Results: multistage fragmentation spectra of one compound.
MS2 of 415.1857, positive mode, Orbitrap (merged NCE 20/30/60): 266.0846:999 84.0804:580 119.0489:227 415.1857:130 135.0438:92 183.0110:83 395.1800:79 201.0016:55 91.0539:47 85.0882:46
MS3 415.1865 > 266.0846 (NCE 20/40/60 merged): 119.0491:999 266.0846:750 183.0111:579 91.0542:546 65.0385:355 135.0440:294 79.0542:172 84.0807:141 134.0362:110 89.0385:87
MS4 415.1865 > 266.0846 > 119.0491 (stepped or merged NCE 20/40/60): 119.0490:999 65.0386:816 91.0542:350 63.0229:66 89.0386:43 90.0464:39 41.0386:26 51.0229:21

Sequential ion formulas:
C20H29F2N2O3S+ -(C7H13F2N)-> C13H16NO3S+ -(C5H9NO2S)-> C8H7O+
Ion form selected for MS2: [M+H]+
Best-fit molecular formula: C20H28F2N2O3S
What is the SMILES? Cc1ccc(S(=O)(=O)N2CCCCC2)cc1C(=O)NCC1CCC(F)(F)CC1
